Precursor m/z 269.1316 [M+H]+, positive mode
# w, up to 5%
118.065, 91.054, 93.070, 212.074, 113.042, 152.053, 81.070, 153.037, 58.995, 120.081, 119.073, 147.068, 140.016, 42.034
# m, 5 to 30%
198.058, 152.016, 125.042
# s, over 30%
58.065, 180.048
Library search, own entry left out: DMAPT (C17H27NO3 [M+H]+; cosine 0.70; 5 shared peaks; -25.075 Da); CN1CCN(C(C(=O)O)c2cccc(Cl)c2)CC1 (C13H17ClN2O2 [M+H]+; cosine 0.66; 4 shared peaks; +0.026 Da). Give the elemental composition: C13H20N2O2S. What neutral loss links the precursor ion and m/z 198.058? C4H9N. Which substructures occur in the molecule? ester, methoxy, secondary amine, thiophene. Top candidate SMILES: COC(=O)c1c(N)sc2c1CC(C)(C)NC2(C)C. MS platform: Orbitrap ID-X. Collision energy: NCE 60.
